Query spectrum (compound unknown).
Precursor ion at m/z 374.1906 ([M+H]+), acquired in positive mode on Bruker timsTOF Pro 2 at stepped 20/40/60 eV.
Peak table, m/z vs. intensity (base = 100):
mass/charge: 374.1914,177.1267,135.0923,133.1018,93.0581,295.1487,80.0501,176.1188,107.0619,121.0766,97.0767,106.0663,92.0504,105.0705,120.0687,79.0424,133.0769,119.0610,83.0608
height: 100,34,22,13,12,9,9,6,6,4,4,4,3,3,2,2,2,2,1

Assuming [M+H]+, what neutral mass results? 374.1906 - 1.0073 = 373.1833 Da.
67 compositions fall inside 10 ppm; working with C20H27N3O2S (+2.5 ppm; RDBE 9).
Going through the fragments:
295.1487 C15H23N2O2S+, loss of C5H5N
176.1188 C10H14N3+, loss of C10H14O2S
135.0923 C8H11N2+, loss of C12H17NO2S
133.1018 C10H13+, loss of C10H15N3O2S
107.0619 C6H7N2+, loss of C14H21NO2S
93.0581 C6H7N+, loss of C14H21N2O2S
80.0501 C5H6N+, loss of C15H22N2O2S
Matched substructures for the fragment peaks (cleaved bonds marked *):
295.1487 *CN1CCN(S(=O)(=O)c2c(C)c(C)cc(C)c2C)CC1
176.1188 *N1CCN(Cc2ccncc2)CC1
133.1018 *c1c(C)c(C)cc(C)c1C
107.0619 *N(*)Cc1ccncc1
Output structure Cc1cc(C)c(C)c(S(=O)(=O)N2CCN(Cc3ccncc3)CC2)c1C, formula C20H27N3O2S.
